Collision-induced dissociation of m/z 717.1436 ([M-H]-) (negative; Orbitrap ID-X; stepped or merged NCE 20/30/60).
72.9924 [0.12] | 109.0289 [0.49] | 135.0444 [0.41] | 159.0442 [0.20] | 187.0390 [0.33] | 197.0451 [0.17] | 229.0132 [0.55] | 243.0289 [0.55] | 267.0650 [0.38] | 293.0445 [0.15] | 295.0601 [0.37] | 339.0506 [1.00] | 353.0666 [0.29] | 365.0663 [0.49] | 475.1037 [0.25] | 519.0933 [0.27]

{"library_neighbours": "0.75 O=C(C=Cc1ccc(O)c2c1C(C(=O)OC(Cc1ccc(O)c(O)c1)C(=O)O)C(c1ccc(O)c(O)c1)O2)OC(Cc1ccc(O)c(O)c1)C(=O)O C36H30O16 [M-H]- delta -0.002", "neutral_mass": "718.1534", "formula": "C36H30O16", "class": "Lignans, neolignans and related compounds > Aryltetralin lignans", "np_class": "Shikimates and Phenylpropanoids; Lignans", "smiles": "C(Cc1ccc(O)c(O)c1)(OC(=O)C1C(C(=O)OC(Cc2ccc(O)c(O)c2)C(=O)O)=Cc2cc(O)c(O)cc2C1c1ccc(O)c(O)c1)C(=O)O", "name": "Rabdosiin"}
